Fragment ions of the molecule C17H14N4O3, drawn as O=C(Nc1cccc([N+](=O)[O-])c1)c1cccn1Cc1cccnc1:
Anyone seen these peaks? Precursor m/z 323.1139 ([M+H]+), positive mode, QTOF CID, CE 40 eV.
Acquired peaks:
Peak m/z    Height [%]
65.0390     5
92.0503     100
130.0659    3
157.0766    8
159.0928    8
183.0933    3
184.1005    8
185.0717    27
Collision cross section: 170.8
